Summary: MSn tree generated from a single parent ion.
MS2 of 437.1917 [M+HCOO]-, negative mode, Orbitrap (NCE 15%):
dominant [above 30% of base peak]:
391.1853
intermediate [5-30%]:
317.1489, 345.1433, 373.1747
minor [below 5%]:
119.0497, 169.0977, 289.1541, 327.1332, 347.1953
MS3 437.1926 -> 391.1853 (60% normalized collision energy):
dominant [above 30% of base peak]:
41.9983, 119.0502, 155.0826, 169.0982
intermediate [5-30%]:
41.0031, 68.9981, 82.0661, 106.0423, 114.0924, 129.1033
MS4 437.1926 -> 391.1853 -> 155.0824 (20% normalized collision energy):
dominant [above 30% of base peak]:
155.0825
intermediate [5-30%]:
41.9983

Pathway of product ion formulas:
C21H29N2O8- -(CH2O2)-> C20H27N2O6- -(C13H16O4)-> C7H11N2O2-
1. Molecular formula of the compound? C20H28N2O6
2. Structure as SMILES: CCOC(=O)C1OC1C(=O)NC(CC(C)C)C(=O)NCCc1ccc(O)cc1
3. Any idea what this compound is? JPM-OEt
